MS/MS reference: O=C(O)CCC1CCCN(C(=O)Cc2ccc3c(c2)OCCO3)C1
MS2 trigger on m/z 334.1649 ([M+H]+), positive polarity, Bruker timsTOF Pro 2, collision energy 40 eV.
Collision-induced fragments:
abundant, above 30% of base peak: [96.082 [C6H10N+],140.108 [C8H14NO+],149.060 [C9H9O2+]]
less abundant, 5-30%: [158.118 [C8H16NO2+]]
low abundance, below 5%: [121.065 [C8H9O+],123.045 [C7H7O2+]]
CCS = 179.1
